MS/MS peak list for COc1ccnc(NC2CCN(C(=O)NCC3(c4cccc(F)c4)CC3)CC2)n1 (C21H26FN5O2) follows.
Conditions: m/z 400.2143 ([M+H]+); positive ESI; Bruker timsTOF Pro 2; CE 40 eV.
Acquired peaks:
(235.1200 | 1.000) C11H15N4O2+
(126.0672 | 0.491)
(84.0814 | 0.123) C5H10N+
(164.0831 | 0.083)
(207.0887 | 0.072) C9H11N4O2+
(192.1138 | 0.070)
(149.0772 | 0.066) C10H10F+
(109.0442 | 0.058) C7H6F+
(209.1411 | 0.037)
(152.0468 | 0.035)
(110.0610 | 0.025)
Ion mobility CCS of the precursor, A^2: 186.2
